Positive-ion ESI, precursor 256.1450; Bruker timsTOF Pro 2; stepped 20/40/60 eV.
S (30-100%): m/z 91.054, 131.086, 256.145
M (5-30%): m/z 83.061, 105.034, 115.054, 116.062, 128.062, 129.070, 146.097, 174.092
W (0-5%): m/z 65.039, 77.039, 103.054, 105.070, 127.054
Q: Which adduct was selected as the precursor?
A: [M+H]+
Q: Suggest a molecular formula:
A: C15H17N3O
Q: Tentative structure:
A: c1ccc(C2CCCN2c2nc(C3CC3)no2)cc1
